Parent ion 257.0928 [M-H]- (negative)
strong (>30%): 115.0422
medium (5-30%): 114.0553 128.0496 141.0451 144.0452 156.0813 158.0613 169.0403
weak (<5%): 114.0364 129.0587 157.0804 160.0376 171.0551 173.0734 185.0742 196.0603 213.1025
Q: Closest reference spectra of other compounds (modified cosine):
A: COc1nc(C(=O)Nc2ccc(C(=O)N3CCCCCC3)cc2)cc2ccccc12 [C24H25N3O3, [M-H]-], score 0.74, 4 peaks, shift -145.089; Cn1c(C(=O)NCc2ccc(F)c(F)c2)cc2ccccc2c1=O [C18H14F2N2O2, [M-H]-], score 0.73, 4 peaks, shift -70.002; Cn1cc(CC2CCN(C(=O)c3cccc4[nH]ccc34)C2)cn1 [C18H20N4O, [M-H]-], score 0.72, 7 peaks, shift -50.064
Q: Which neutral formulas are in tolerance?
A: C14H14N2O3 (-1.4 ppm), C8H20Cl2N4O (-5.2 ppm), C12H19O4P (-7.8 ppm), C12H13F3N2O (+8.1 ppm), C13H19ClO3 (-8.5 ppm); 23 CHNOPSFCl formulas within 10 ppm
Q: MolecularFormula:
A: C14H14N2O3
Q: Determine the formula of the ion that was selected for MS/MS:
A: C14H13N2O3-
Q: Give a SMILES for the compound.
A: O=C(O)CN(C(=O)c1cccc2[nH]ccc12)C1CC1
Q: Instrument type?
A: Bruker timsTOF Pro 2
Q: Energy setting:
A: 40 eV
Q: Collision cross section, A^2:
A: 154.1
